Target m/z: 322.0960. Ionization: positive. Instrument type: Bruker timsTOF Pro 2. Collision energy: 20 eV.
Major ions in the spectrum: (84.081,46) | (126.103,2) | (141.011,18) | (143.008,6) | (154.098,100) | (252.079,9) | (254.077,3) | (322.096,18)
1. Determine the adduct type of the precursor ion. [M+H]+
2. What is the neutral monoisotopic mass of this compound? 321.0880
3. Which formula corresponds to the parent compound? C15H16ClN3O3
4. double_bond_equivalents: 9
5. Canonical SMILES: n1conc1C1CCCCN1C(=O)Cc1ccc(O)cc1Cl
